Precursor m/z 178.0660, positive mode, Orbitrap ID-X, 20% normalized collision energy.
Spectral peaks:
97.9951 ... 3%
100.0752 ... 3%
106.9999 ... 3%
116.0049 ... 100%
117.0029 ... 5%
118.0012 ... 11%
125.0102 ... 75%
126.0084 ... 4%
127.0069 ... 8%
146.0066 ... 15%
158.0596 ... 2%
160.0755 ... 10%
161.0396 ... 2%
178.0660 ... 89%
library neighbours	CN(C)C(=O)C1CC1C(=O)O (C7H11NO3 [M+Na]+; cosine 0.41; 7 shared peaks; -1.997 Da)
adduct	[M+H-H2O]+
neutral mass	195.0696
candidate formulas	C10H10FNO2 (-1.4 ppm), C5H11ClFN5 (+3.0 ppm), C13H9NO (+4.5 ppm)
formula	C10H10FNO2
precursor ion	C10H9FNO+
smiles	O=C(O)c1ccc(F)c2c1CNCC2
